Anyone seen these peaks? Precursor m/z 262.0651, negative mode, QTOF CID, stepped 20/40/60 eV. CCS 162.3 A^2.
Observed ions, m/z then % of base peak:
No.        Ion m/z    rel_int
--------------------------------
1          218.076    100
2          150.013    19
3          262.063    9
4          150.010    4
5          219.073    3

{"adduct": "[M-H]-", "formula": "C12H13N3O2S", "smiles": "O=C(O)C1CCCN(c2ncnc3ccsc23)C1"}
